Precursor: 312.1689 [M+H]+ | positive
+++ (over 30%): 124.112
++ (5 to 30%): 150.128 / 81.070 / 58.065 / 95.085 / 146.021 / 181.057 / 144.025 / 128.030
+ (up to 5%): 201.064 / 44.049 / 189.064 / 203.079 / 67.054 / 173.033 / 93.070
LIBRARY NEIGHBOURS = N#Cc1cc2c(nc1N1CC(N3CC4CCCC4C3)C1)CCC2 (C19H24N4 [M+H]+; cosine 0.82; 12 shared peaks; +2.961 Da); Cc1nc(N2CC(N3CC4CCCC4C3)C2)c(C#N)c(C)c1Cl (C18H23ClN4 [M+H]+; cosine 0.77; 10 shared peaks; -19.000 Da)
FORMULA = C16H20F3N3
FRAGMENTS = 181.057 C9H7F2N2+; 150.128 C10H16N+; 146.021 C6H3F3N+; 128.030 C6H4F2N+; 124.112 C8H14N+; 95.085 C7H11+; 81.070 C6H9+; 58.065 C3H8N+
SMILES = FC(F)(F)c1cccnc1N1CC(N2CC3CCCC3C2)C1
INSTRUMENT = Orbitrap ID-X
COLLISION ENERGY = NCE 60
